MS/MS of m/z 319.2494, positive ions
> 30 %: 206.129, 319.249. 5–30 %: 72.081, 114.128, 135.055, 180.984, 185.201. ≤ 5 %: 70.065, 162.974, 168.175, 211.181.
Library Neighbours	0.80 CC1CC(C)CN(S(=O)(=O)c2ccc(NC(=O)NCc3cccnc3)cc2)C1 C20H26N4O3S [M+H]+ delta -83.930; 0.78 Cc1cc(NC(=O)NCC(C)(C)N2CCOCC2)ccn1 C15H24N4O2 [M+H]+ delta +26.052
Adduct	[M+H]+
Formula	C18H30N4O
Precursor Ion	C18H31N4O+
Fragments	206.129 C11H16N3O+; 185.201 C11H25N2+; 135.055 C7H7N2O+; 114.128 C7H16N+; 72.081 C4H10N+
Smiles	CC1CC(C)CN(C(C)(C)CNC(=O)NCc2cccnc2)C1
Instrument	Orbitrap ID-X
Collision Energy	20% (normalized)
